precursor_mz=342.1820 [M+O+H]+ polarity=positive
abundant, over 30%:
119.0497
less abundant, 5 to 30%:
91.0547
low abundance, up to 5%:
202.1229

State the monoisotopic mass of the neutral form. 325.1790. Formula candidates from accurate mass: C19H23N3O2 (+2.4 ppm), C11H28ClN7S (-5.3 ppm), C12H20FN9O (+7.1 ppm); 28 CHNOPSFCl formulas within 10 ppm. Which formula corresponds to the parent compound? C19H23N3O2. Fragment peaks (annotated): 119.0497 C8H7O+, 91.0547 C7H7+. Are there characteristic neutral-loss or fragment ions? 91.0547 = benzyl/tropylium. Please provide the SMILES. CC(NC(=O)N1CCN(C)c2ccccc2C1)c1cccc(O)c1. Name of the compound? N-[(1R)-1-(3-hydroxyphenyl)ethyl]-1-methyl-2,3,4,5-tetrahydro-1H-1,4-benzodiazepine-4-carboxamide. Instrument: Bruker timsTOF Pro 2. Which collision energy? 40 eV. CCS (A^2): 182.9.
